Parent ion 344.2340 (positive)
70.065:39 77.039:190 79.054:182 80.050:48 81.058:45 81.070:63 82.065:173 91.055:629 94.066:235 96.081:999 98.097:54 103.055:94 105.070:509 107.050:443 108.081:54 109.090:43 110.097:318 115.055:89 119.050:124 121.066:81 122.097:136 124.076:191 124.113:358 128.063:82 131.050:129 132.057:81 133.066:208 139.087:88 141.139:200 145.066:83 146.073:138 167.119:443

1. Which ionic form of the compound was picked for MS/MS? [M+H]+
2. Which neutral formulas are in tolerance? C11H31FN7O2P (+1.9 ppm), C20H29N3O2 (+2.2 ppm), C10H30FN9OS (-3.2 ppm), C15H27F2N7 (-8.4 ppm); 21 CHNOPSFCl formulas within 10 ppm
3. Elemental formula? C20H29N3O2
4. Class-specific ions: 91.055 = benzyl/tropylium, 77.039 = phenyl
5. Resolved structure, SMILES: CN1CCC2CCN(C(=O)NCc3ccccc3OC3CCC3)C2C1
6. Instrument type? Bruker timsTOF Pro 2
7. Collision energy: 60 eV
8. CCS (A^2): 185.1
